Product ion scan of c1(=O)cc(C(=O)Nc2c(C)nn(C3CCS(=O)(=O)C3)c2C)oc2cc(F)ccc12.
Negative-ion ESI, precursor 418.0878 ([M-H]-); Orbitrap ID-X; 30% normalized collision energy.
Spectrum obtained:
S over 30%: 136.0509, 163.0193, 300.0780
